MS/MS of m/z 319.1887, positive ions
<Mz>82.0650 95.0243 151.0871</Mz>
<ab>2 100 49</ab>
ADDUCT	[M+H]+
NEUTRAL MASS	318.1804
CANDIDATE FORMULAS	C20H27FS (-1.0 ppm), C15H22N6O2 (+3.1 ppm), C20H24F2O (+6.0 ppm); 24 CHNOPSFCl formulas within 10 ppm
FORMULA	C15H22N6O2
PRECURSOR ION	C15H23N6O2+
GROUPS	amide; alcohol; pyrrolidine; pyrazole
SMILES	CC(C)Cn1cc(C(=O)N2CCC(O)(Cn3ccnn3)C2)cn1
INSTRUMENT	Bruker timsTOF Pro 2
COLLISION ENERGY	40 eV
CCS	177.0
